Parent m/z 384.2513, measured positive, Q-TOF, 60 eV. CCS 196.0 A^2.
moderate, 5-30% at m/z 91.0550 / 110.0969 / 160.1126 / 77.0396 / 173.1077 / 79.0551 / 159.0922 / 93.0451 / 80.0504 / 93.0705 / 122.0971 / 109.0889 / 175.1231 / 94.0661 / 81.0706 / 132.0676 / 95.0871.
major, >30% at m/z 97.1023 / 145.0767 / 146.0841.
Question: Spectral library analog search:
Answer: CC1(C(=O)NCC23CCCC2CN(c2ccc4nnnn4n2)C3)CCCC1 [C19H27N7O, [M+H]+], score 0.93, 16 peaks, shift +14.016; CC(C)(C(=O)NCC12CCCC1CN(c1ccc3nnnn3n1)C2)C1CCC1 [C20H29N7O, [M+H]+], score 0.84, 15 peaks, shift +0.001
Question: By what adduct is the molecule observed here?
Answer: [M+H]+
Question: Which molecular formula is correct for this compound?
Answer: C20H29N7O
Question: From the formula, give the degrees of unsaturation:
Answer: 10
Question: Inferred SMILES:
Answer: CC1(C(=O)NCC23CCCC2CN(c2ccc4nnnn4n2)C3)CCCCC1
